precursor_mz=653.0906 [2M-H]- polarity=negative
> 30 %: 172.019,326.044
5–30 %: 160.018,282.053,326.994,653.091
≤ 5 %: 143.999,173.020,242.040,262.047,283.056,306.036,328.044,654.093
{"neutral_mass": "327.0501", "formula": "C10H12F3N3O4S", "smiles": "Cc1[nH]ncc1S(=O)(=O)N1CC(C(=O)O)C(C(F)(F)F)C1", "instrument": "Bruker timsTOF Pro 2", "collision_energy": "stepped 20/40/60 eV", "ccs": "233.1"}
